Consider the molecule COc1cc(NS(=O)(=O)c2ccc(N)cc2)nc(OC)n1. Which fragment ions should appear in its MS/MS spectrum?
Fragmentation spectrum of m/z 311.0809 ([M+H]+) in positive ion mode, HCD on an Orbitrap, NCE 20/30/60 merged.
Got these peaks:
high, above 30% of base peak: 92.049 [C6H6N+] 108.044 156.011 [C6H6NO2S+] 156.077 [C6H10N3O2+] 311.081 [C12H15N4O4S+]
mid, 5-30%: 65.038 80.049 110.060 127.050 [C5H7N2O2+] 141.053 [C5H7N3O2+] 154.061 [C6H8N3O2+] 155.069 [C6H9N3O2+] 173.059 218.023 [C6H8N3O4S+] 245.104
low, below 5%: 67.029 93.057 [C6H7N+] 99.055 [C4H7N2O+] 125.058 [C5H7N3O+] 230.080
